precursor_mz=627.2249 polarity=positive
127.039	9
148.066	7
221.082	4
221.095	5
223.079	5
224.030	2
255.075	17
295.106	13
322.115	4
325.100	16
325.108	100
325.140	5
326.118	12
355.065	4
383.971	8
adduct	[2M+Na]+
formula	C15H15FN4O2
precursor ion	C30H30F2N8NaO4+
fragments	325.108 C15H15FN4NaO2+
groups	amide; lactam; benzene ring; pyrazole; aryl fluoride
smiles	Cc1cc(NC(=O)C2CC(=O)N(c3ccc(F)cc3)C2)[nH]n1
instrument	Bruker timsTOF Pro 2
collision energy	40 eV
ccs	234.4
